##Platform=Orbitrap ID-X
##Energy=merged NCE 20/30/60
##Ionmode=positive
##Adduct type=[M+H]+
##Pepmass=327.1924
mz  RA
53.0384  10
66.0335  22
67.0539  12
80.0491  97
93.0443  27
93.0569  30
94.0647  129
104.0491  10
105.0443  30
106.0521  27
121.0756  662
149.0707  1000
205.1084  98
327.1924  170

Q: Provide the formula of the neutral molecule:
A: C17H22N6O
Q: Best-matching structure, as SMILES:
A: Cn1ncc(C(=O)N2CCCC(c3ccnc(N)n3)C2)c1C1CC1
